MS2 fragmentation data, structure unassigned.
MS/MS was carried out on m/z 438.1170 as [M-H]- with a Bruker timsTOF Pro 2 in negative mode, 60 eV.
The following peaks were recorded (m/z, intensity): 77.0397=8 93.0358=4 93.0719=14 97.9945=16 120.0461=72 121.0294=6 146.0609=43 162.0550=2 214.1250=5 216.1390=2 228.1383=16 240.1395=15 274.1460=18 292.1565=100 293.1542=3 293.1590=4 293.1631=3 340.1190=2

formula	C19H25N3O5S2
groups	amide; alcohol; aniline nitrogen; sulfonamide; benzene ring; piperidine; thiazole
smiles	O=C(c1ccc(S(=O)(=O)Nc2nccs2)cc1)N1CCC(CCO)(CCO)CC1
name	4-[4,4-bis(2-hydroxyethyl)piperidine-1-carbonyl]-N-(1,3-thiazol-2-yl)benzene-1-sulfonamide
